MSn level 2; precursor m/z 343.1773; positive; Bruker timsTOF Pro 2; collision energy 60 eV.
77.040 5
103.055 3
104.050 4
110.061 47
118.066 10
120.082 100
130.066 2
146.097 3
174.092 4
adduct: [M+H]+
neutral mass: 342.1692
candidate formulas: C11H28ClN6O2P (+0.1 ppm), C18H22N4O3 (+2.4 ppm), C14H26F3N2O2P (+4.7 ppm), C12H27ClN4O5 (+8.8 ppm); 46 CHNOPSFCl formulas within 10 ppm
formula: C18H22N4O3
fragments: 174.092 C11H12NO+; 146.097 C10H12N+; 120.082 C8H10N+; 118.066 C8H8N+; 110.061 C6H8NO+; 104.050 C7H6N+; 77.040 C6H5+
smiles: N1(c2ccccc2)C(=O)C(NC(=O)NCc2nc(C)c(C)o2)CC1C
name: 1-[(4,5-dimethyl-1,3-oxazol-2-yl)methyl]-3-(5-methyl-2-oxo-1-phenylpyrrolidin-3-yl)urea
